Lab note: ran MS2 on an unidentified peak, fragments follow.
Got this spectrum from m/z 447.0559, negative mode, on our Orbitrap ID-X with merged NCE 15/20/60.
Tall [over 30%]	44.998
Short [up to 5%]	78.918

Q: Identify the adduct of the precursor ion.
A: [M+HCOO]-
Q: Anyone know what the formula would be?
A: C19H19BrN2O3
Q: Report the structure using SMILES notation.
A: COc1ccc(OCC(O)Cn2cnc(-c3ccc(Br)cc3)c2)cc1
